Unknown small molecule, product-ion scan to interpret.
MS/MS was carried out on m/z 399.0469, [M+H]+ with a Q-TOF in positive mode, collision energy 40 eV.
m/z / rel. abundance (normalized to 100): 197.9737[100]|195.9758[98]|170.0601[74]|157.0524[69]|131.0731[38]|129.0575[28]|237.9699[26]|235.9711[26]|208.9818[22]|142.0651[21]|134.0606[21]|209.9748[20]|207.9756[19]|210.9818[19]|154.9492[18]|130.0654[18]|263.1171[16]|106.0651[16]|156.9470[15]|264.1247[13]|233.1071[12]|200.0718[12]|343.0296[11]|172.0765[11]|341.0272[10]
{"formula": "C18H15BrN4O2", "smiles": "Cc1c(C(=O)Nc2ccc3c(c2)COC3)nnn1-c1cccc(Br)c1"}
